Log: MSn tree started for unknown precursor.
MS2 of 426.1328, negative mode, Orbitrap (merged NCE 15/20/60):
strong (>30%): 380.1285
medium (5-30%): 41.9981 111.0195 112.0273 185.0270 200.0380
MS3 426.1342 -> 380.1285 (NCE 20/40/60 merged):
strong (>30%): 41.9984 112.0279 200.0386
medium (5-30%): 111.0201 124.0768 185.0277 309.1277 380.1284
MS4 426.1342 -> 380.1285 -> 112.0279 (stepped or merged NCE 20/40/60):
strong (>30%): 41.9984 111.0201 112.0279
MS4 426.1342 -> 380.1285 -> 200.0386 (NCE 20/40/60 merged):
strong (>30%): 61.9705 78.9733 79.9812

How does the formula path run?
C18H24N3O7S- -(CH2O2)-> C17H22N3O5S- -(C13H18NO3S)-> C4H4N2O2-
C18H24N3O7S- -(CH2O2)-> C17H22N3O5S- -(C9H12N2O2)-> C8H10NO3S-
adduct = [M+HCOO]-
formula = C17H23N3O5S
smiles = COCc1ccccc1S(=O)(=O)N1CCC(C2(C)NC(=O)NC2=O)CC1
